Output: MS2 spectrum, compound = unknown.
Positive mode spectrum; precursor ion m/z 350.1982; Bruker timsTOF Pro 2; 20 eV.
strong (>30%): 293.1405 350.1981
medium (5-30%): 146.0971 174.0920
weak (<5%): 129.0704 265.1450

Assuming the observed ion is [M+H]+, M is 350.1982 - 1.0073 = 349.1909 Da.
formula_candidates=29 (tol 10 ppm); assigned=C20H23N5O; error=+1.9 ppm; rdbe=12
Explaining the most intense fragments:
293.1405 C17H17N4O+, loss of C3H7N
174.0920 C11H12NO+, loss of C9H12N4
146.0971 C10H12N+, loss of C10H12N4O
Cleaved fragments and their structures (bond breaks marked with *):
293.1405 *C(=O)c1ccc(CNc2nnc(CC)c(CC)c2C#N)cc1
174.0920 *Cc1ccc(C(=O)NC2CC2)cc1
Identified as 4-{[(4-cyano-5,6-diethylpyridazin-3-yl)amino]methyl}-N-cyclopropylbenzamide (C20H23N5O); SMILES: CCc1nnc(NCc2ccc(C(=O)NC3CC3)cc2)c(C#N)c1CC
